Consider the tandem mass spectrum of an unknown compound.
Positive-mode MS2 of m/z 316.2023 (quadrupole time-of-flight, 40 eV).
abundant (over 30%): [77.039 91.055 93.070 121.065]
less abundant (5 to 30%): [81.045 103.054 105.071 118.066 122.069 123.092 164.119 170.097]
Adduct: [M+H]+
Diagnostic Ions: 91.055 = benzyl/tropylium; 77.039 = phenyl
Formula: C18H25N3O2
Groups: alcohol, secondary amine, benzene ring, pyrazole
Smiles: CC(C)n1cc(C2OCCC2NCc2ccc(CO)cc2)cn1
Name: [4-({[(2R,3S)-2-[1-(propan-2-yl)-1H-pyrazol-4-yl]oxolan-3-yl]amino}methyl)phenyl]methanol
